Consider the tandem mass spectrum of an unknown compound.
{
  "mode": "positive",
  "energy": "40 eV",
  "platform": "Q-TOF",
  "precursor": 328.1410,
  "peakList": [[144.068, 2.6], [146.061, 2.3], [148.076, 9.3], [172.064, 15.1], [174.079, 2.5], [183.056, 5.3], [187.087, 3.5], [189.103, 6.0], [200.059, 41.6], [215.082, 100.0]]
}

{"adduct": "[M+H]+", "formula": "C16H17N5O3", "name": "1-(2-methoxyphenyl)-N,5-dimethyl-N-[(1,2,4-oxadiazol-3-yl)methyl]-1H-pyrazole-4-carboxamide", "smiles": "COc1ccccc1-n1ncc(C(=O)N(C)Cc2ncon2)c1C"}
